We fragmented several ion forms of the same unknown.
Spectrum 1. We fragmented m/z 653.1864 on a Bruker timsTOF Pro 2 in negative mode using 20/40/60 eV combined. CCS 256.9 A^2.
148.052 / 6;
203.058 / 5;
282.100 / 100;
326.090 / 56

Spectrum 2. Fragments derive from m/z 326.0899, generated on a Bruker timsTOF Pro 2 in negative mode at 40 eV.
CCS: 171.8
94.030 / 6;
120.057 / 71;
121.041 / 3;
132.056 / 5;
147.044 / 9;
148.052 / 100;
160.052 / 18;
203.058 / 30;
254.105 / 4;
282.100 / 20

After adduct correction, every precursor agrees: 327.0968 from 653.1864 as [2M-H]-; 327.0972 from 326.0899 as [M-H]-.
1. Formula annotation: C15H13N5O4
2. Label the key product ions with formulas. from the [2M-H]- precursor, 326.090 C15H12N5O4-; 282.100 C14H12N5O2-; 203.058 C9H7N4O2-; 148.052 C7H6N3O-
3. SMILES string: c1(C(=O)NCCc2nnc(-c3ccco3)[nH]2)cccc(C(=O)O)n1
